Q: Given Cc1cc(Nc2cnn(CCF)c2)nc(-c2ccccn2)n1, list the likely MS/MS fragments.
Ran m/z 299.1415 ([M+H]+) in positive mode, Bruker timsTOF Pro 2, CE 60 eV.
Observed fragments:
105.045:999  78.035:473 [C5H4N+]  132.056:436  178.078:351  170.072:349 [C10H8N3+]  158.072:326 [C9H8N3+]  211.098:190  199.099:158  129.045:124  81.046:123 [C4H5N2+]  108.056:93 [C5H6N3+]  127.067:77  197.083:65  107.061:64  134.072:60  238.109:50
